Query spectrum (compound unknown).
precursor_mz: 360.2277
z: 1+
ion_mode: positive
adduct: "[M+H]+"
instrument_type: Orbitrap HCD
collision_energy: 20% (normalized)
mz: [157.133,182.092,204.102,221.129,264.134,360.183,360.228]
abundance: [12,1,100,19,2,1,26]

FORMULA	C20H29N3O3
GROUPS	lactam; urea; benzene ring
SMILES	CCOc1ccc(N2CC(NC(=O)NC3CCCCC3C)CC2=O)cc1
